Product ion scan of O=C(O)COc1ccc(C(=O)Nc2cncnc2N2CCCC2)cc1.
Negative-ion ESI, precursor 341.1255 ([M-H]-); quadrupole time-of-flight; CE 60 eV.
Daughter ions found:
big peaks (above 30% of base peak): 93.035 94.041 119.036 135.067 163.099
mid-size peaks (5-30%): 109.051 133.052 161.083
Collision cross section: 189.4
